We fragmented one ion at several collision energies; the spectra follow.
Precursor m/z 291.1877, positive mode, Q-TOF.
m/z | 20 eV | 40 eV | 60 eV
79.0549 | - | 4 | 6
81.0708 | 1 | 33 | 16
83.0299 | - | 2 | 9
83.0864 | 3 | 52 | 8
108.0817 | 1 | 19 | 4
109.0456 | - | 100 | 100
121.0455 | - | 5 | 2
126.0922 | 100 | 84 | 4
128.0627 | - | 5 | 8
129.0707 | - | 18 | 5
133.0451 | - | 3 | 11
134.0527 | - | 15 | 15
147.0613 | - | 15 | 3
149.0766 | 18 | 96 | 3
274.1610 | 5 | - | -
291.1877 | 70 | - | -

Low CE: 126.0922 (C7H12NO+) most intense. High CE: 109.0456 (C7H6F+) most intense.
Which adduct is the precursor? [M+H]+
Which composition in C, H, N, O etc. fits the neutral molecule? C17H23FN2O
Candidate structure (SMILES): NC(=O)C1CCCC(NC2CC(c3ccc(F)cc3)C2)C1
